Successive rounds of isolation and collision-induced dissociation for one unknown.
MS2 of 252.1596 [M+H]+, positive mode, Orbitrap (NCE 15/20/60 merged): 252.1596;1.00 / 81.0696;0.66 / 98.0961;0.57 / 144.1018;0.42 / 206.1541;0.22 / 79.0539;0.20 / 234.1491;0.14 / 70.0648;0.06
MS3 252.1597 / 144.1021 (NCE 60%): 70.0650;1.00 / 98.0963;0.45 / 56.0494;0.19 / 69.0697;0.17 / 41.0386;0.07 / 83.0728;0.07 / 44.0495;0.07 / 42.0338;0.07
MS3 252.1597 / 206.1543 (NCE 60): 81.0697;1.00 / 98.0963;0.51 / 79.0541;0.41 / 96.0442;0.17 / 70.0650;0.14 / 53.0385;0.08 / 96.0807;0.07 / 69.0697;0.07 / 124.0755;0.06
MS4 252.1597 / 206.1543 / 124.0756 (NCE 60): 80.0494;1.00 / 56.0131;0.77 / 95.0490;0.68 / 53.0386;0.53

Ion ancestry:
C14H22NO3+, minus C7H8O gives C7H14NO2+
C14H22NO3+, minus CH2O2 gives C13H20NO+, minus C6H10 gives C7H10NO+
- Formula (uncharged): C14H21NO3
- What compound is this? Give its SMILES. CC1(C(=O)O)CCCN(C(=O)C2CC=CCC2)C1
- Proposed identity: 1-(cyclohex-3-ene-1-carbonyl)-3-methylpiperidine-3-carboxylic acid
